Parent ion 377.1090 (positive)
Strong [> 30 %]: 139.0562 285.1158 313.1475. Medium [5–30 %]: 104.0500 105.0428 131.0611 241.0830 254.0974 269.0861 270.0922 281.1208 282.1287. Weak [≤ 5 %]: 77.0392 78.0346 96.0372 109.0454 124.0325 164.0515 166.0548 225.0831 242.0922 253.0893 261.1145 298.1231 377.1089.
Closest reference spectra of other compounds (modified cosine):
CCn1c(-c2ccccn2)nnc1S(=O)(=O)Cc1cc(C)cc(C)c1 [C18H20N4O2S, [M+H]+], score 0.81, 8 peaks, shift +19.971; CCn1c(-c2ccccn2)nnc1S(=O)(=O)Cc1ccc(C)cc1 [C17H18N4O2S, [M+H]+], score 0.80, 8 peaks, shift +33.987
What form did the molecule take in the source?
[M+H]+
Which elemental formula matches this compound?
C17H17FN4O3S
Hallmark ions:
109.0454 = fluorobenzyl
Any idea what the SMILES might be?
c1cccc(-c2nnc(S(=O)(=O)Cc3ccc(OC)c(F)c3)n2CC)n1
Annotated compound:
2-{4-ethyl-5-[(3-fluoro-4-methoxyphenyl)methanesulfonyl]-4H-1,2,4-triazol-3-yl}pyridine
Instrument:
Bruker timsTOF Pro 2
CE:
20/40/60 eV combined
Collision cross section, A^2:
181.1
